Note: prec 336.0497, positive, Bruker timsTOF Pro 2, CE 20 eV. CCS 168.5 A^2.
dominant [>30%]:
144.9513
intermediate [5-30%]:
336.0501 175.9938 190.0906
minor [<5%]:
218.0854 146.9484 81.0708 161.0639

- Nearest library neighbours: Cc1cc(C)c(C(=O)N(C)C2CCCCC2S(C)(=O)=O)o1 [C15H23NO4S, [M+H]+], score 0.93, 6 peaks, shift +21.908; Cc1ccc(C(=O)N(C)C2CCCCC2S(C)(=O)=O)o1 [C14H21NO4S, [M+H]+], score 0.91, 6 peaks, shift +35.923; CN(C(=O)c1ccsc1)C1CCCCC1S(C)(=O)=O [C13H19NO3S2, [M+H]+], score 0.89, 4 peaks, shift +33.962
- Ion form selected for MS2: [M+H]+
- Assigned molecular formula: C13H18ClNO3S2
- Precursor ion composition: C13H19ClNO3S2+
- Predicted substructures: amide; sulfone; thiophene; aryl chloride
- Connectivity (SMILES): CN(C(=O)c1ccc(Cl)s1)C1CCCCC1S(C)(=O)=O
